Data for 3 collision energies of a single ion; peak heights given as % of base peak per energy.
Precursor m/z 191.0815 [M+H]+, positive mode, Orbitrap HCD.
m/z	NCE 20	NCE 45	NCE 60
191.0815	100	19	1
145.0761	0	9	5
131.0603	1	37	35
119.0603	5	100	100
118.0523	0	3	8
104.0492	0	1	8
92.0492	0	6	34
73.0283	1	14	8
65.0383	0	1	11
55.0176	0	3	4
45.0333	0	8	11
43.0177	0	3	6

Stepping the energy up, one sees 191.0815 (C10H11N2O2+) lose its lead to 119.0603 (C7H7N2+).
- For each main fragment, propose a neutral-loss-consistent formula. 131.0603 C8H7N2+, 119.0603 C7H7N2+, 73.0283 C3H5O2+, 45.0333 C2H5O+
- Which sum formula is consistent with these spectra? C10H10N2O2
- Enter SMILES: O=C(O)CCn1cnc2ccccc21
